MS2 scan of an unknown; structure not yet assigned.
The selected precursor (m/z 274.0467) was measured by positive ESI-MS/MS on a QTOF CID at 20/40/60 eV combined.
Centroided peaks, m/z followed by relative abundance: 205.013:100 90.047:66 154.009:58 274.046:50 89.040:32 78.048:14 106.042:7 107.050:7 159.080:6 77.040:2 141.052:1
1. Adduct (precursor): [M+H]+
2. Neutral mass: 273.0384
3. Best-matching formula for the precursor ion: C10H10F2N3O2S+
4. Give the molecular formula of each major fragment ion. 205.013 C8H7F2O2S+; 159.080 C9H9N3+
5. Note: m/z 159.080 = C9H9N3+
6. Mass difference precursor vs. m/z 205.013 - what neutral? C2H3N3
7. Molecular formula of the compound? C10H9F2N3O2S
8. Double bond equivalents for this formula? 7
9. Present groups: benzene ring
10. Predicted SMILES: O=S(=O)(c1ccc(Cn2ccnn2)cc1)C(F)F
11. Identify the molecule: 1-[(4-difluoromethanesulfonylphenyl)methyl]-1H-1,2,3-triazole
